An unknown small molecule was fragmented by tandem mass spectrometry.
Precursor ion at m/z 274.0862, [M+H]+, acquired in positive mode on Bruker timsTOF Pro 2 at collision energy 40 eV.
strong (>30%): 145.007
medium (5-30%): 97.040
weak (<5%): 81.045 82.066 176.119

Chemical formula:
C10H15N3O4S
Determine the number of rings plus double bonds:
5
Functional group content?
carboxylic acid, sulfonamide, piperidine, pyrazole
Putative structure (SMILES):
Cn1cc(S(=O)(=O)N2CCCC(C(=O)O)C2)cn1
